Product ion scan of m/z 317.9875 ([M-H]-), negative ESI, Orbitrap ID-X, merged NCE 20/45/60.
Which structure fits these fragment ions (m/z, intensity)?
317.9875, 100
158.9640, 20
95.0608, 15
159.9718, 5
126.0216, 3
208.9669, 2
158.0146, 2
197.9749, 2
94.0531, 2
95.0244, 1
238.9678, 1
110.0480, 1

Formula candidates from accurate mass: C11H11Cl2N3O2S (-0.4 ppm), C10H5N7O2S2 (+0.5 ppm), C9H7ClFN5O3S (+1.8 ppm), C13H4F2N3O3P (-3.3 ppm), C12H3ClF5N3 (+3.8 ppm); 32 CHNOPSFCl formulas within 5 ppm. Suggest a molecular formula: C11H11Cl2N3O2S. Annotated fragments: 159.9718 C6H4Cl2N-; 158.9640 C6H3Cl2N-; 95.0608 C5H7N2-. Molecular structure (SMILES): Cc1nn(C)cc1S(=O)(=O)Nc1ccc(Cl)c(Cl)c1.
